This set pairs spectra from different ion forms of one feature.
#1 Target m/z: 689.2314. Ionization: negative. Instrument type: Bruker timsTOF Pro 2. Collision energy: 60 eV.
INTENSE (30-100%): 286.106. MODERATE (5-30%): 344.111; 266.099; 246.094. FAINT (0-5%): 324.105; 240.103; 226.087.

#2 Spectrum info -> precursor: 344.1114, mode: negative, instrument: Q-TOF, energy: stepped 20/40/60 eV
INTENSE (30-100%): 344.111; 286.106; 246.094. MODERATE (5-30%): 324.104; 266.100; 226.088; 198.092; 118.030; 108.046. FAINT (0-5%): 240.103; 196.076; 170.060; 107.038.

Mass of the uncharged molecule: 345.1193 from 689.2314 as [2M-H]-; 345.1187 from 344.1114 as [M-H]-.
1. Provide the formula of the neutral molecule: C16H18F3NO4
2. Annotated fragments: from the [M-H]- precursor, 286.106 C14H15F3NO2-; 246.094 C14H13FNO2-; 226.088 C14H12NO2-; 198.092 C13H12NO-; 108.046 C6H6NO-
3. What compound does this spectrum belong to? rac-2-{3-[(1R,2S)-2-(trifluoromethyl)cyclohexaneamido]phenoxy}acetic acid
4. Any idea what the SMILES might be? FC(F)(F)C1CCCCC1C(=O)Nc1cccc(OCC(=O)O)c1
